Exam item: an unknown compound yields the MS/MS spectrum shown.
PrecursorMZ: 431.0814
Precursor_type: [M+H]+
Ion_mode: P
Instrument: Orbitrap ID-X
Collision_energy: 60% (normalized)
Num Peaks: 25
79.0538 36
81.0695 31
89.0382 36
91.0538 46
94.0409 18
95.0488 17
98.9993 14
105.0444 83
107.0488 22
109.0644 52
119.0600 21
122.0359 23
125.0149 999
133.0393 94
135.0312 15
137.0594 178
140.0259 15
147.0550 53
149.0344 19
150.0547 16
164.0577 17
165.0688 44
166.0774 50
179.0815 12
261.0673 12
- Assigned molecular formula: C21H19ClN2O4S
- Compound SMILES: COc1cccc(C=NNS(=O)(=O)c2ccccc2)c1OCc1cccc(Cl)c1
